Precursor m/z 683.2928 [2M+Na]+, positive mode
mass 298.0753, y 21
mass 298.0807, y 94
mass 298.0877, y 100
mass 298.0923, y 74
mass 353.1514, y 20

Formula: C17H22N4OS. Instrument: Bruker timsTOF Pro 2. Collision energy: 60 eV. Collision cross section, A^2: 274.3.
